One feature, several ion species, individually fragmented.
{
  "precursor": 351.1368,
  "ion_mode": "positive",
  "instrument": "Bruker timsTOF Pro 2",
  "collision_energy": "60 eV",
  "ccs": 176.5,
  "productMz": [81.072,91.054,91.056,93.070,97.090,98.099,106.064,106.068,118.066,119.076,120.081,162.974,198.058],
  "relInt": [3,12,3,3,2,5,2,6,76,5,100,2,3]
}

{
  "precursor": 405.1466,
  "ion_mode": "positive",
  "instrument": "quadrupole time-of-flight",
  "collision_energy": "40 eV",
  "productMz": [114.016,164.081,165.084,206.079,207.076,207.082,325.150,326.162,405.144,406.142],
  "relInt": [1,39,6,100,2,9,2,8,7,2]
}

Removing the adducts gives 382.1557 from 351.1368 as [M+H-CH3OH]+, 382.1574 from 405.1466 as [M+Na]+.
Formula: C18H26N2O5S
Fragments: from the [M+H-CH3OH]+ precursor, 198.058 C9H12NO2S+; 120.081 C8H10N+; 118.066 C8H8N+; 91.054 C7H7+; 81.072 C6H9+
Smiles: COC(=O)C1(NC(=O)CN(c2ccccc2C)S(C)(=O)=O)CCCCC1
